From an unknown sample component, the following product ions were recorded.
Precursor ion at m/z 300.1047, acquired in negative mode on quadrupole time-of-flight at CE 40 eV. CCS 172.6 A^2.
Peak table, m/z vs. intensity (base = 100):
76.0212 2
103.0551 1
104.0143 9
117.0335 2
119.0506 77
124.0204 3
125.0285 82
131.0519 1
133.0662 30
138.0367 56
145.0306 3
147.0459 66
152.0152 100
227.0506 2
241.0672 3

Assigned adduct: [M-H]-. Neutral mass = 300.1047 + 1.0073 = 301.1120 Da.
Elemental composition C17H16FNO3 (+1.8 ppm, RDBE 10), picked from 40 formulas within 10 ppm.
Annotated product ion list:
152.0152 C7H3FNO2-, loss of C10H12O
138.0367 C7H5FNO-, loss of C10H10O2
133.0662 C9H9O-, loss of C8H6FNO2
125.0285 C6H4FNO-, loss of C11H11O2
124.0204 C6H3FNO-, loss of C11H12O2
119.0506 C8H7O-, loss of C9H8FNO2
104.0143 C6H2NO-, loss of C11H13FO2
Observed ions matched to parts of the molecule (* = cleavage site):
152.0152 *Oc1ccc(NC(*)=O)cc1F
138.0367 *Nc1ccc(OC)c(F)c1
133.0662 *C1COc2ccccc2C1
125.0285 *Nc1ccc(O*)c(F)c1
Correct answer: COc1ccc(NC(=O)C2COc3ccccc3C2)cc1F with formula C17H16FNO3
